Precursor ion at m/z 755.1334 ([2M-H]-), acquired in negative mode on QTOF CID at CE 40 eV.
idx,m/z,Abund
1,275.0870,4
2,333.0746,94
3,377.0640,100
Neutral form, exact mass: 378.0708. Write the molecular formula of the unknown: C17H18N2O4S2.
